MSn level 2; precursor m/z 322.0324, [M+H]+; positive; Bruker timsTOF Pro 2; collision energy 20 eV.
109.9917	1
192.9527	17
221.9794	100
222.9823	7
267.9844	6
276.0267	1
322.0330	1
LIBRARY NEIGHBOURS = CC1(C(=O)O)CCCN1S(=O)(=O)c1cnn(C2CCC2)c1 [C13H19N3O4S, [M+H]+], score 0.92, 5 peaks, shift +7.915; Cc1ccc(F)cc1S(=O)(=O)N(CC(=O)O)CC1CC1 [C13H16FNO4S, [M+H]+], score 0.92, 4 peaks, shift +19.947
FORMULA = C12H13ClFNO4S
FRAGMENTS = 267.9844 C8H8ClFNO4S+; 221.9794 C7H6ClFNO2S+; 192.9527 C6H3ClFO2S+
SMILES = O=C(O)CN(C1CCC1)S(=O)(=O)c1ccc(F)cc1Cl
